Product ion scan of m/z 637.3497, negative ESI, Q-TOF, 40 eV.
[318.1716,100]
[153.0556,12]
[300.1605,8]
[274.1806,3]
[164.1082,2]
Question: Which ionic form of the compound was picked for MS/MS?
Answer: [2M-H]-
Question: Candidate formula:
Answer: C18H25NO4
Question: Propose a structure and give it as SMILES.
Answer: CCC(C)Oc1cccc(NC(=O)C2CCCCC2C(=O)O)c1
